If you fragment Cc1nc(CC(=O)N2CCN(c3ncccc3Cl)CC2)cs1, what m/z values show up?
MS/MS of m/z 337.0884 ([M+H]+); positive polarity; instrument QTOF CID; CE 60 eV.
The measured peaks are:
Strong, above 30% of base peak at m/z 70.995 112.022 155.038.
Medium, 5-30% at m/z 111.995 114.014 119.061 128.027 129.022 140.017 153.022.
CCS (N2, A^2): 180.2
